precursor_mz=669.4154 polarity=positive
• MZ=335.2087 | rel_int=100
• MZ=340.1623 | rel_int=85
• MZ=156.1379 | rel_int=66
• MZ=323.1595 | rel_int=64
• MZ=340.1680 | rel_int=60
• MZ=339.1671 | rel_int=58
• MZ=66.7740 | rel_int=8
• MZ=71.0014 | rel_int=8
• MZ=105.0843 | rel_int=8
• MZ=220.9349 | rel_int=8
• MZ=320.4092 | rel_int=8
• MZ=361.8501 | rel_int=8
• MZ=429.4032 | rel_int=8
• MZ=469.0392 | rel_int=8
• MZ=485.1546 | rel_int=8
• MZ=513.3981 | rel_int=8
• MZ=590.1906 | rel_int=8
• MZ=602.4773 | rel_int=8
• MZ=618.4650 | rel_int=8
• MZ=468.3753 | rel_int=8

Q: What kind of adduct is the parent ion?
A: [2M+H]+
Q: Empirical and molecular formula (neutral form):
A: C19H27FN2O2
Q: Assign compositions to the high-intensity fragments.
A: 156.1379 C9H18NO+
Q: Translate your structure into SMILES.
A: Cc1cc(C(C)NC(=O)N2CCCC(OC3CCC3)C2)ccc1F
Q: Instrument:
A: Bruker timsTOF Pro 2
Q: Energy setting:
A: stepped 20/40/60 eV
Q: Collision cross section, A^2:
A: 267.7
